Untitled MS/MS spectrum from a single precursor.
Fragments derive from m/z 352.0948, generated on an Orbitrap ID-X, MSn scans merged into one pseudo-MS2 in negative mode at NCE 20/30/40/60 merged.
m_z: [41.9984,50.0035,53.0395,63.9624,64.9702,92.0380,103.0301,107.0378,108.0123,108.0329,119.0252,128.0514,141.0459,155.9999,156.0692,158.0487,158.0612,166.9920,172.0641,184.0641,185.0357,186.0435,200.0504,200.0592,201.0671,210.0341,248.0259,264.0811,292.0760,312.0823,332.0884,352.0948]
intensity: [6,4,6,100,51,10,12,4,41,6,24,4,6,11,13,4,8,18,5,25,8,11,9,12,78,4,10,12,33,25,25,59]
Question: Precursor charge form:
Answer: [M-H]-
Question: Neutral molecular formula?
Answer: C13H18F3N3O3S
Question: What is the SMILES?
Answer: FC(F)(F)CC(CC)C(=O)Nc1ccc(S(=O)(=O)N(C)C)cn1
